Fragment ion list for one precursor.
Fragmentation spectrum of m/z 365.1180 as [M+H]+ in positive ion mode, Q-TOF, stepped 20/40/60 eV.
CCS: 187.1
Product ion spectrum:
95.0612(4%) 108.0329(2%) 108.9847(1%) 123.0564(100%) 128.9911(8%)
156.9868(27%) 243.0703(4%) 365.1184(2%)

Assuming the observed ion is [M+H]+, M is 365.1180 - 1.0073 = 364.1107 Da.
Accurate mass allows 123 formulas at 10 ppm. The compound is C17H18ClFN4O2 (+1.4 ppm, 10 rings plus double bonds).
Candidate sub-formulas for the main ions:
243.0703 C11H13ClFN2O+, loss of C6H6N2O
156.9868 C7H3ClFO+, loss of C10H16N4O
128.9911 C6H3ClF+, loss of C11H16N4O2
Annotated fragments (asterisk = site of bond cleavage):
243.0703 *N1CCN(C(=O)c2ccc(F)cc2Cl)CC1
156.9868 *C(=O)c1ccc(F)cc1Cl
128.9911 *c1ccc(F)cc1Cl
Candidate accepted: CCc1[nH]ncc1C(=O)N1CCN(C(=O)c2ccc(F)cc2Cl)CC1, C17H18ClFN4O2.
